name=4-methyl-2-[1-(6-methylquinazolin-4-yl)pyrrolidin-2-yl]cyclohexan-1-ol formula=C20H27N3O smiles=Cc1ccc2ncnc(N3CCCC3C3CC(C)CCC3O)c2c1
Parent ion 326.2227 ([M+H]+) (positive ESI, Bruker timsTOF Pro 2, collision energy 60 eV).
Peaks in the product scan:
- >30%: 143.0609 [C9H7N2+], 145.0762 [C9H9N2+], 157.0639, 160.0874 [C9H10N3+], 172.0875 [C10H10N3+], 186.1028 [C11H12N3+]
- 5-30%: 77.0386 [C6H5+], 79.0543 [C6H7+], 81.0698 [C6H9+], 91.0548 [C7H7+], 93.0700 [C7H9+], 116.0496, 158.0741, 184.0871 [C11H10N3+]
